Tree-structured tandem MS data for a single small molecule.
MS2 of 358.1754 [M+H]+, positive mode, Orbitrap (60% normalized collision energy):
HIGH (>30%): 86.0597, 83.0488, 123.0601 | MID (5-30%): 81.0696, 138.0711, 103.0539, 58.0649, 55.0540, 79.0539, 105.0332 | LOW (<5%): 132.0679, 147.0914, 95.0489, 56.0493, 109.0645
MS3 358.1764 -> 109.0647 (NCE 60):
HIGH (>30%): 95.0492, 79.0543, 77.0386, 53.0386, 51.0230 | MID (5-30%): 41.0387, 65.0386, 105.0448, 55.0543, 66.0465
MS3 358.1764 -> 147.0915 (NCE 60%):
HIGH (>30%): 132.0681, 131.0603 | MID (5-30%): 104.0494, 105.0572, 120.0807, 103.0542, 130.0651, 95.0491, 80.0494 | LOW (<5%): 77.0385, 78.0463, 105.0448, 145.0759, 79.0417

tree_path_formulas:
C19H24N3O4+ -(C12H15N3O3)-> C7H9O+
C19H24N3O4+ -(C10H13NO4)-> C9H11N2+
Question: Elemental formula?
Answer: C19H23N3O4
Question: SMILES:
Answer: c1cccc(-c2nc(C3COCCN3C(=O)CCC3CCOC3)no2)c1
